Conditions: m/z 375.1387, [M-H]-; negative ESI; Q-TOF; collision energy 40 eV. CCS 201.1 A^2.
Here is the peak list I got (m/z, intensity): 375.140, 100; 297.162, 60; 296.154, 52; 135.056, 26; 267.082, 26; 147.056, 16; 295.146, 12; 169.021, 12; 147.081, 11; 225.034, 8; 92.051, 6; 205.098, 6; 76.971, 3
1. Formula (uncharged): C19H24N2O4S
2. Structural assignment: CC(CO)(CNC(=O)c1ccc(NS(C)(=O)=O)cc1)Cc1ccccc1
